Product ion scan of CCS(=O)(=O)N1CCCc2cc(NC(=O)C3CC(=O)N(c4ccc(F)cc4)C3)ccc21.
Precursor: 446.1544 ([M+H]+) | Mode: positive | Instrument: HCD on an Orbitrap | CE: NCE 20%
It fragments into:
353.1527:100 124.0557:16[C7H7FN+] 323.1058:12[C15H19N2O4S+] 446.1533:4[C22H25FN3O4S+] 178.0664:3[C10H9FNO+] 147.0919:2[C9H11N2+] 241.0980:2 229.0974:2[C13H13N2O2+]
